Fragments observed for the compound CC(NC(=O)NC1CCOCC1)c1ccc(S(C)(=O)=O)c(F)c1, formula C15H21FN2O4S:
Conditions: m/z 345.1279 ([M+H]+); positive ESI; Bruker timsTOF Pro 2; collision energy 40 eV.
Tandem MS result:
strong (>30%): 85.065 102.092 139.056
medium (5-30%): 67.055 201.039
weak (<5%): 91.055 111.062 109.045 119.048
